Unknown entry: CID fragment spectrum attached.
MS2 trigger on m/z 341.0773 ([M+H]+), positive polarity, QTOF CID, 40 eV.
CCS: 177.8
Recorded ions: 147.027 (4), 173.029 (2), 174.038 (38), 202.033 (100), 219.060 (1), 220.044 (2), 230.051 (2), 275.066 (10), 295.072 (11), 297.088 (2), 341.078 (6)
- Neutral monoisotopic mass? 340.0693
- Elemental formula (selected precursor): C15H15F2N2O3S+
- Which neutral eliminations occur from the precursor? CH2O2 (formic acid (or H2O + CO)) to 295.072
- Based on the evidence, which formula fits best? C15H14F2N2O3S
- SMILES: Cc1nc(-c2cccs2)ccc1C(=O)NC(CC(F)F)C(=O)O
- Identify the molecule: 4,4-difluoro-2-{[2-methyl-6-(thiophen-2-yl)pyridin-3-yl]formamido}butanoic acid
